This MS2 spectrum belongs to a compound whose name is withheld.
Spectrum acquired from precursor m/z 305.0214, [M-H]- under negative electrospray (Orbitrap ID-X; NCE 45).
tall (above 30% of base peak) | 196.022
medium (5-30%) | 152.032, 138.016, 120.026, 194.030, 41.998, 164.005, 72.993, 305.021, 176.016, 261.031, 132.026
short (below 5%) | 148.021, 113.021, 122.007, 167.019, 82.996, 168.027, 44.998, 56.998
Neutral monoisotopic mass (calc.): 306.0275
Annotated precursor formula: C14H7F2N2O2S-
Top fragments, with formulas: 194.030 C9H4F2N2O-; 138.016 C7H2F2N-; 120.026 C7H3FN-
Peak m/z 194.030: C9H4F2N2O-
How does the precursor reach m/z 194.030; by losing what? C5H3OS
Diagnostic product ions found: 41.998 = cyanate
MolecularFormula: C14H8F2N2O2S
Total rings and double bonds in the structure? 11
Substructures: amide; benzene ring; thiophene; aryl fluoride
Connectivity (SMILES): c1ccsc1-c1cc(NC(=O)c2cc(F)cc(F)c2)on1
Name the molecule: 3,5-DIFLUORO-N-[3-(THIOPHEN-2-YL)-1,2-OXAZOL-5-YL]BENZAMIDE
